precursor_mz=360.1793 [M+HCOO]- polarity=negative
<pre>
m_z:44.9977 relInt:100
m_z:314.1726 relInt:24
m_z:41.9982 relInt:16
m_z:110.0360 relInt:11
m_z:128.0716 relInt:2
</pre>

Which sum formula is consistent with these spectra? C15H21N7O. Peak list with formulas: 314.1726 C15H20N7O-; 110.0360 C4H4N3O-; 41.9982 CNO-. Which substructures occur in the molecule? lactam; pyrimidine. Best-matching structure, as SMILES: CN(Cc1nnc2n1CCNC2=O)c1ccnc(C(C)(C)C)n1. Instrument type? Orbitrap ID-X, MSn scans merged into one pseudo-MS2. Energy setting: stepped or merged NCE 15/20/40/60.
